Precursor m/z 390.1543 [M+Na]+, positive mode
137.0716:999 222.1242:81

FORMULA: C19H21N5O3
SMILES: CC(C)c1cc(C(=O)N2CCOCC2c2noc(-c3ccccc3)n2)n[nH]1
NAME: 3-(5-phenyl-1,2,4-oxadiazol-3-yl)-4-[5-(propan-2-yl)-1H-pyrazole-3-carbonyl]morpholine
INSTRUMENT: Bruker timsTOF Pro 2
COLLISION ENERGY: 40 eV
CCS: 201.4
